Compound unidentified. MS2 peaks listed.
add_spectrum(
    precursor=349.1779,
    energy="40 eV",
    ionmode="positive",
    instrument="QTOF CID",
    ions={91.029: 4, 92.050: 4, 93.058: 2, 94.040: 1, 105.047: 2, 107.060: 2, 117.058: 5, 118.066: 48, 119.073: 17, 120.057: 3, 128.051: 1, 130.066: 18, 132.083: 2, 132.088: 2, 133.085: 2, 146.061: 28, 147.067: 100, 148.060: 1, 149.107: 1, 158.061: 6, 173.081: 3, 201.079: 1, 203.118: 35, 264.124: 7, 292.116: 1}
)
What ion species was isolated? [M+H]+
Monoisotopic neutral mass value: 348.1699
Precursor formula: C19H21N6O+
Identify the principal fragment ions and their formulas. 264.124 C15H14N5+; 203.118 C12H15N2O+; 158.061 C10H8NO+; 147.067 C7H7N4+; 146.061 C9H8NO+; 130.066 C9H8N+; 119.073 C8H9N+; 118.066 C8H8N+
Formula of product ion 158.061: C10H8NO+
Anyone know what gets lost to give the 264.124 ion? C4H7NO
Predicted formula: C19H20N6O
Determine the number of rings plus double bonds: 13
Which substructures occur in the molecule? lactam; aniline nitrogen; nitrile; pyridine; pyrimidine
Please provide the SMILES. Cc1cc(C#N)nc(NCC2CC(=O)N(C3CC3)C2c2cccnc2)n1
